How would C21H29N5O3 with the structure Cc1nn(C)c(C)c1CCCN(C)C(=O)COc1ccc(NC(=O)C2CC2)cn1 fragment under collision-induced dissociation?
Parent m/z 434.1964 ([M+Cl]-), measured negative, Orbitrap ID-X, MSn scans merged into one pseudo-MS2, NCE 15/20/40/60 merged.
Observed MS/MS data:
Product m/z  rel. int.  assignment
376.095  100
297.053  14
255.043  8
211.087  11
175.006  7
160.051  25  C8H6N3O-
135.019  13  C6H3N2O2-
118.041  5
90.035  5  C6H4N-
